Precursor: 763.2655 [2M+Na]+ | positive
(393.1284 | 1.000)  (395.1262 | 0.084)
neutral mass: 370.1385
formula: C17H26N2O3S2
precursor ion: C34H52N4NaO6S4+
instrument: Bruker timsTOF Pro 2
collision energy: 40 eV
ccs: 257.3
